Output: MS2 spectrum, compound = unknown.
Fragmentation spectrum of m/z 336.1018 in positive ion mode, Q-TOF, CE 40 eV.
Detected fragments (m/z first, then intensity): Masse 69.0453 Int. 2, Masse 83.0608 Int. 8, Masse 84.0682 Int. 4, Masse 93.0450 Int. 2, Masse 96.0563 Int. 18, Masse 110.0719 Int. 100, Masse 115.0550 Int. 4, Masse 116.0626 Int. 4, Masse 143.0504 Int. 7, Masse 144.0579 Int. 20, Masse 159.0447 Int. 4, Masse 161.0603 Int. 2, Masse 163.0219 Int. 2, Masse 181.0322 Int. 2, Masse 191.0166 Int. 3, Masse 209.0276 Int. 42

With [M+H]+ as the ion type, we get M = 336.1018 - 1.0073 = 335.0945.
75 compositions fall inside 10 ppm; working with C15H17N3O4S (+1.6 ppm; RDBE 9).
Fragment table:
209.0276 C10H9O3S+, loss of C5H9N3O
159.0447 C10H7O2+, loss of C5H11N3O2S
143.0504 C10H7O+, loss of C5H11N3O3S
116.0626 C9H8+, loss of C6H10N3O4S
115.0550 C9H7+, loss of C6H11N3O4S
110.0719 C5H8N3+, loss of C10H10O4S
96.0563 C4H6N3+, loss of C11H12O4S
83.0608 C4H7N2+, loss of C11H11NO4S
Fragment-to-structure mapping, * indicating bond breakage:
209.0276 *C(=O)c1cc2c(c(S(*)(=O)=O)c1)CCC2
159.0447 *c1cc(C(=O)O)cc2c1CCC2
143.0504 *C(=O)c1cc(*)c2c(c1)CCC2
116.0626 *c1cc(*)c2c(c1)CCC2
Annotated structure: 7-[methyl(1-methyl-1H-pyrazol-4-yl)sulfamoyl]-2,3-dihydro-1H-indene-5-carboxylic acid (C15H17N3O4S), CN(c1cnn(C)c1)S(=O)(=O)c1cc(C(=O)O)cc2c1CCC2
